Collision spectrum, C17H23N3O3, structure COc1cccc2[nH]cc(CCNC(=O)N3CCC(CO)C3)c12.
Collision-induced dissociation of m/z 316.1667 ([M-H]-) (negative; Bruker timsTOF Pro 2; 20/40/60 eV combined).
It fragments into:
strong (>30%): 145.0530 [C9H7NO-] 157.0542 [C10H7NO-] 316.1680 [C17H22N3O3-]
medium (5-30%): 144.0467 [C9H6NO-] 158.0617 [C10H8NO-] 199.0506 [C11H7N2O2-]
Ion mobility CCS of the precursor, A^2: 186.7
